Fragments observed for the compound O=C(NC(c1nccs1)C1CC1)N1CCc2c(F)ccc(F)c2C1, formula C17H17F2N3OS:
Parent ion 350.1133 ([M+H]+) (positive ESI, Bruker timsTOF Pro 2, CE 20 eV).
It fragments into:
strong (>30%): 138.0378 170.0783 181.0436
medium (5-30%): 140.0339 350.1128
weak (<5%): 136.0218 183.0410
CCS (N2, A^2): 178.9
